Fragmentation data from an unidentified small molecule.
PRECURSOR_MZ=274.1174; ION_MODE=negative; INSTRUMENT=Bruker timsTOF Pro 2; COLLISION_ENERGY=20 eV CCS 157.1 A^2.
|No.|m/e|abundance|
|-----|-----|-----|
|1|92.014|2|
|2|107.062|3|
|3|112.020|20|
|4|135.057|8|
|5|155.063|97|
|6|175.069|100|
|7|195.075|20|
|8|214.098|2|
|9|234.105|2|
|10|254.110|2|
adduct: [M-H]-
neutral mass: 275.1245
precursor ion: C12H15F3N3O-
fragments: 195.075 C7H10F3N2O-; 175.069 C7H9F2N2O-; 155.063 C7H8FN2O-
formula: C12H16F3N3O
rdbe: 5
groups: amide, tertiary amine, pyrrolidine, trifluoromethyl
smiles: CN1CC(C(=O)NCc2ccc[nH]2)C(C(F)(F)F)C1
